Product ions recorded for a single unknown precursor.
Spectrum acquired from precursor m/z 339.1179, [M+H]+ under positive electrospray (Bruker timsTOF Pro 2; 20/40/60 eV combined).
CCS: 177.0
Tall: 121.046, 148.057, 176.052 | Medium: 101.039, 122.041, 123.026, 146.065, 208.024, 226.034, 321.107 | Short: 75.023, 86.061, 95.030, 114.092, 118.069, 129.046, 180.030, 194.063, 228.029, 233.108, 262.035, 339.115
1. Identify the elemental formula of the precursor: C16H20FN2O3S+
2. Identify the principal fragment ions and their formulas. 226.034 C10H9FNO2S+; 176.052 C10H7FNO+; 148.057 C9H7FN+
3. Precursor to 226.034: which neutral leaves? C6H11NO
4. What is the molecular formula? C16H19FN2O3S
5. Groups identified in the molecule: amide; benzene ring; aryl fluoride
6. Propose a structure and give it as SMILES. c1(-c2cccc(F)c2)nc(CS(=O)C(C)C(=O)NCCC)co1
